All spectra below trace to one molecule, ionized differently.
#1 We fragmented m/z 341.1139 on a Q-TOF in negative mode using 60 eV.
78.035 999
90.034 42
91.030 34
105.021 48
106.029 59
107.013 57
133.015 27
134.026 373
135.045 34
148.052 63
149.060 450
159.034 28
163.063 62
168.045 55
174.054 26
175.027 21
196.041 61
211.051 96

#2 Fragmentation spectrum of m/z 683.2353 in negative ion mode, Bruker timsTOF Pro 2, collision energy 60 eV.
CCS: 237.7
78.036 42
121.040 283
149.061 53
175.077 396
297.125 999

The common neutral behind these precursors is 342.1212 from 341.1139 as [M-H]-; 342.1213 from 683.2353 as [2M-H]-.
1. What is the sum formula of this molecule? C18H18N2O5
2. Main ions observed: from the [2M-H]- precursor, 297.125 C17H17N2O3-; 175.077 C11H11O2-; 149.061 C9H9O2-; 121.040 C6H5N2O-; 78.036 C5H4N-
3. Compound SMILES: CCC(NC(=O)c1cccc(C(=O)O)n1)c1ccc2c(c1)OCCO2
